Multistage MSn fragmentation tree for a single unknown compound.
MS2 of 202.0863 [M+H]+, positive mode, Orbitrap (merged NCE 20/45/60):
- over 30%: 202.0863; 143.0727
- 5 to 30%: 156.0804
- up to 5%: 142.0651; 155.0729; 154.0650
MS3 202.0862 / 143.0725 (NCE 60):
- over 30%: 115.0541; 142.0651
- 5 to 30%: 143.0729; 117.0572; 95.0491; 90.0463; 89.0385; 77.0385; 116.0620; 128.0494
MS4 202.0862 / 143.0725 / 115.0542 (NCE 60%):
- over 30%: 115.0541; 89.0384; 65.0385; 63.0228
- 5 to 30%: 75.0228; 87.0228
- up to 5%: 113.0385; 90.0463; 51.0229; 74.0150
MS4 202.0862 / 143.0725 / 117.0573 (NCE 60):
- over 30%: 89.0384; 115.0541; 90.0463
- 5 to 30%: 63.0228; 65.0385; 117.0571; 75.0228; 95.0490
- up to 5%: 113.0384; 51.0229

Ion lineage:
C12H12NO2+, minus C2H3O2 gives C10H9N+, minus CH2N gives C9H7+
C12H12NO2+, minus C2H3O2 gives C10H9N+, minus C2H2 gives C8H7N+
Question: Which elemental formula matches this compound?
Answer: C12H11NO2
Question: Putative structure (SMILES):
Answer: O=C(O)CCc1ccnc2ccccc12
Question: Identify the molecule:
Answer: 4-quinolinepropanoic acid
